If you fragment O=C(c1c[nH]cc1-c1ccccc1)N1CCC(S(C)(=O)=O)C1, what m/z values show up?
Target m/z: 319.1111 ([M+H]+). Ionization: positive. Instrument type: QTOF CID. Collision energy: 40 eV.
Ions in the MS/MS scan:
mz	115.0547	142.0658	170.0609
Int.	0.14	0.22	1.00
